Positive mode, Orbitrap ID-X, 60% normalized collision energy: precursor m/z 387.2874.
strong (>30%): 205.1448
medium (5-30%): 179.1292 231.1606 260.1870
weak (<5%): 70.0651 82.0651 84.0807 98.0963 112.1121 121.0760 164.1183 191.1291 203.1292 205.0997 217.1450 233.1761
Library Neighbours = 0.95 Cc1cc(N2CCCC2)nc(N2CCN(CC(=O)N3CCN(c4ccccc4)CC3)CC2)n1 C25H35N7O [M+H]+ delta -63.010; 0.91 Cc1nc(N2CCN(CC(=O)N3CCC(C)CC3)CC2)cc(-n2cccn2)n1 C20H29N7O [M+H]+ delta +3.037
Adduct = [M+H]+
Formula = C21H34N6O
Smiles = Cc1nc(N2CCCC2)cc(N2CCN(CC(=O)N3CCCCCC3)CC2)n1
